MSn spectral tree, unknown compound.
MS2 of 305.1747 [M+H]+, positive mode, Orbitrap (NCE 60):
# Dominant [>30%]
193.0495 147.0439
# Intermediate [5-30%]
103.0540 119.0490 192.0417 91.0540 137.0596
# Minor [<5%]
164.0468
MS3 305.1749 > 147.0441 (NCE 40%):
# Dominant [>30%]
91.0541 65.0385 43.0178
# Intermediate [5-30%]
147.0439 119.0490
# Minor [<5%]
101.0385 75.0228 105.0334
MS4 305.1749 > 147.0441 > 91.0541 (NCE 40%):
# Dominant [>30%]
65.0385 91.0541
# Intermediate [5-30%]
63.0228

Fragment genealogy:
C18H25O4+ -(C9H18O2)-> C9H7O2+ -(C2O2)-> C7H7+
1. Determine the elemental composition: C18H24O4
2. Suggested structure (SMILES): CCCCOc1ccc2c(C)cc(=O)oc2c1OCCCC
3. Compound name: 7,8-dibutoxy-4-methyl-2H-chromen-2-one
